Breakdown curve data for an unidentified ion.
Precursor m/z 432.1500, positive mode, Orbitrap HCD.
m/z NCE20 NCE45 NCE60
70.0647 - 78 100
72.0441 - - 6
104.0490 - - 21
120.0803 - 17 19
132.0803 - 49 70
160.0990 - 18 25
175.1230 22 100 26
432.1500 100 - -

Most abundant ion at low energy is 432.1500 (C20H20F6N3O+); at high energy it is 70.0647 (C4H8N+).
{"adduct": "[M+H]+", "formula": "C20H19F6N3O", "smiles": "O=C(CN1CCN(c2ccccc2)CC1)Nc1cc(C(F)(F)F)cc(C(F)(F)F)c1"}
